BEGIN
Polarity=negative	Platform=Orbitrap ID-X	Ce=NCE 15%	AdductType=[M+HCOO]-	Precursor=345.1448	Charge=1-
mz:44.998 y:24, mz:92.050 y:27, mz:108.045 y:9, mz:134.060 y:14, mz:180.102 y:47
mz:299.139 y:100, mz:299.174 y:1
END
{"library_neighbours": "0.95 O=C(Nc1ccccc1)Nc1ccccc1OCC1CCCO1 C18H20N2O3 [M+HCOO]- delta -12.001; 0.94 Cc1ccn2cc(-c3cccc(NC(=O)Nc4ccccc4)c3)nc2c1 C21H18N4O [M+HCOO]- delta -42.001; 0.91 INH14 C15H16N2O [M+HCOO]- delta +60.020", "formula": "C17H20N2O3", "fragments": "299.139 C17H19N2O3-; 180.102 C10H14NO2-; 134.060 C8H8NO-; 108.045 C6H6NO-; 92.050 C6H6N-", "smiles": "CCOCCOc1ccccc1NC(=O)Nc1ccccc1"}
